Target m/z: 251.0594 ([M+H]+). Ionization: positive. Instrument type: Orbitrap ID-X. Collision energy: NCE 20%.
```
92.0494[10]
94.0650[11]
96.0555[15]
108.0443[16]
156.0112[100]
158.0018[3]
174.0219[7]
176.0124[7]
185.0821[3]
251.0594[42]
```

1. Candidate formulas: C10H10N4O2S (-1.3 ppm), C11H16Cl2O2 (-2.4 ppm), C18H6N2 (-3.9 ppm); 16 CHNOPSFCl formulas within 5 ppm
2. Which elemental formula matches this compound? C10H10N4O2S
3. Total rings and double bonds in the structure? 8
4. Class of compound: Benzenesulfonamides
5. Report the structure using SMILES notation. Nc1ccc(S(=O)(=O)Nc2ncccn2)cc1
6. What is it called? sulfadiazine
